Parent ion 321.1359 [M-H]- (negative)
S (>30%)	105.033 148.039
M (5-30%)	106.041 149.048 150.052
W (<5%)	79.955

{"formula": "C18H18N4O2", "groups": "amide; benzene ring", "name": "5-(5-{6,7,8,9-tetrahydro-5H-benzo[7]annulen-7-yl}-1,2,4-oxadiazol-3-yl)-1H-pyrrole-3-carboxamide", "smiles": "NC(=O)c1c[nH]c(-c2noc(C3CCc4ccccc4CC3)n2)c1", "instrument": "Bruker timsTOF Pro 2", "collision_energy": "60 eV", "ccs": "270.0"}
